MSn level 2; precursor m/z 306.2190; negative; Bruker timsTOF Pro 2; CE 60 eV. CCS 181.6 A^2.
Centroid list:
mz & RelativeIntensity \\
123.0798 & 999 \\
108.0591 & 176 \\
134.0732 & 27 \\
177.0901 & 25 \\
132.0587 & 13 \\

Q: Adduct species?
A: [M-H]-
Q: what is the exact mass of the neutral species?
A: 307.2260
Q: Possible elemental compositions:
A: C17H29N3O2 (+1.0 ppm), C14H30FN3O3 (-2.7 ppm), C10H26FN9O (+6.0 ppm); 10 CHNOPSFCl formulas within 10 ppm
Q: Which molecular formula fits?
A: C17H29N3O2
Q: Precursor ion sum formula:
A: C17H28N3O2-
Q: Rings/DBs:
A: 5
Q: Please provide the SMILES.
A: CC(C)Cn1ncc(NC(=O)C(C)(O)C2CCC2)c1C(C)C
